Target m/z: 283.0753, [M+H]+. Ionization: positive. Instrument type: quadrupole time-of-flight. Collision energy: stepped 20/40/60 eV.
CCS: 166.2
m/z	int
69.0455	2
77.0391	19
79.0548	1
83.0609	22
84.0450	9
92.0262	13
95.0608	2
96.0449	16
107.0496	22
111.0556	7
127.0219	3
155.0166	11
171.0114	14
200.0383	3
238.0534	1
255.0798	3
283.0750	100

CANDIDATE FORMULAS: C12H14N2O4S (+2.1 ppm), C15H13F3S (-3.5 ppm), C7H14F4N2O3S (+6.7 ppm), C16H6N6 (+9.3 ppm); 45 CHNOPSFCl formulas within 10 ppm
FORMULA: C12H14N2O4S
PRECURSOR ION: C12H15N2O4S+
FRAGMENTS: 171.0114 C7H7O3S+, 155.0166 C7H7O2S+, 107.0496 C7H7O+, 96.0449 C5H6NO+, 92.0262 C6H4O+, 84.0450 C4H6NO+, 83.0609 C4H7N2+, 77.0391 C6H5+
GROUPS: methoxy, sulfonamide, benzene ring
SMILES: COc1cccc(S(=O)(=O)NCc2ocnc2C)c1
NAME: 3-methoxy-N-[(4-methyl-1,3-oxazol-5-yl)methyl]benzene-1-sulfonamide
